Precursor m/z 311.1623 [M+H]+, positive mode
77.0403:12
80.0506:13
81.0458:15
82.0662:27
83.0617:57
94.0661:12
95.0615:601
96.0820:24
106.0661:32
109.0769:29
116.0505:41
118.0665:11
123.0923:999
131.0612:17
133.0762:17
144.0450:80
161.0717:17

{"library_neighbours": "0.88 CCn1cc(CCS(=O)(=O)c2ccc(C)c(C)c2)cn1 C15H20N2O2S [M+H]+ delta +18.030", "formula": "C16H18N6O", "rdbe": "11", "smiles": "Cc1cc(CC(C)NC(=O)c2cn(-c3ccccc3)nn2)n[nH]1", "instrument": "Bruker timsTOF Pro 2", "collision_energy": "40 eV", "ccs": "180.8"}
